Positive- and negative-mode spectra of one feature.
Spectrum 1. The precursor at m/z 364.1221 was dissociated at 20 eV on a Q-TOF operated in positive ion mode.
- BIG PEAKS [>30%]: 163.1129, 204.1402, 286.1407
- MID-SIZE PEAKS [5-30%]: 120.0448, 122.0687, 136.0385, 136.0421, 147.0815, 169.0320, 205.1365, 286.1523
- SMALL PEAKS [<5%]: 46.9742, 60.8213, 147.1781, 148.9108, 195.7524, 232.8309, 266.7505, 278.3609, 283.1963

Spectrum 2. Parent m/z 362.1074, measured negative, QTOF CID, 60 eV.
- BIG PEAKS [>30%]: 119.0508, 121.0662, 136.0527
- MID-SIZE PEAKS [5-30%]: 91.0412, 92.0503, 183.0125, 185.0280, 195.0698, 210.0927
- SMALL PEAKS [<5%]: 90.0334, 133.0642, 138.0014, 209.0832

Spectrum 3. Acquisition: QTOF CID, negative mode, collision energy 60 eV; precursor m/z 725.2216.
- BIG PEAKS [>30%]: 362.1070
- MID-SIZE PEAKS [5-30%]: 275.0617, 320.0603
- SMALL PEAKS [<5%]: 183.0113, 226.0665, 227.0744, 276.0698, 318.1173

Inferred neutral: 363.1148 from 364.1221 as [M+H]+; 363.1147 from 362.1074 as [M-H]-; 363.1144 from 725.2216 as [2M-H]-
1. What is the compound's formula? C18H21NO5S
2. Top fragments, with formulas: from the [2M-H]- precursor, 362.1070 C18H20NO5S-, 320.0603 C15H14NO5S-, 227.0744 C11H15O3S-, 183.0113 C8H7O3S-
3. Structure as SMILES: c1(NS(=O)(=O)c2cc(C)c(C)cc2OCCC)cccc(C(=O)O)c1
